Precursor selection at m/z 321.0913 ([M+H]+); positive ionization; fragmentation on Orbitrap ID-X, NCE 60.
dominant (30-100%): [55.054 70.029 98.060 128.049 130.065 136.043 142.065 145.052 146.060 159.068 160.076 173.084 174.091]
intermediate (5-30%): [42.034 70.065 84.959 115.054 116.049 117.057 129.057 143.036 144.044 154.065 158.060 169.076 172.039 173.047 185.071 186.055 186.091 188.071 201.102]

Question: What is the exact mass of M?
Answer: 320.0831
Question: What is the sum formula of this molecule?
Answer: C15H16N2O4S
Question: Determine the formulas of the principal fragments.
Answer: 160.076 C10H10NO+; 159.068 C10H9NO+; 146.060 C9H8NO+; 142.065 C10H8N+; 130.065 C9H8N+; 98.060 C5H8NO+; 70.029 C3H4NO+; 55.054 C4H7+
Question: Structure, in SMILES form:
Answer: C1CN(C(=O)c2cc(OC)nc3ccccc23)CCS1(=O)=O
